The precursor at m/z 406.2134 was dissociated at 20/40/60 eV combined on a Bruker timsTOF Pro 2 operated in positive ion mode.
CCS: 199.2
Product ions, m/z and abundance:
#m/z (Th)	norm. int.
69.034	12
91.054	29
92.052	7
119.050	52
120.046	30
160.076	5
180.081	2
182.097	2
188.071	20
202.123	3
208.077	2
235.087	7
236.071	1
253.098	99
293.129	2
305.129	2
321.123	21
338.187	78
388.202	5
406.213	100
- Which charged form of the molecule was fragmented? [M+H]+
- Formula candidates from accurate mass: C24H27N3O3 (+2.2 ppm), C19H27F4N3O2 (+5.4 ppm), C29H27NO (-7.8 ppm), C18H32FN3O4S (-9.0 ppm); 82 CHNOPSFCl formulas within 10 ppm
- Top-ranked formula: C24H27N3O3
- Peak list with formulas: 338.187 C20H24N3O2+, 253.098 C15H13N2O2+, 120.046 C7H6NO+, 119.050 C8H7O+, 91.054 C7H7+
- Which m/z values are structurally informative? 91.054 = benzyl/tropylium
- Which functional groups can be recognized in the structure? amide, benzene ring, piperidine
- Structure, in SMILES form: O=C(NCc1cccc(C(=O)N2CCCCC2)c1)c1cccc(NC(=O)C2CC2)c1
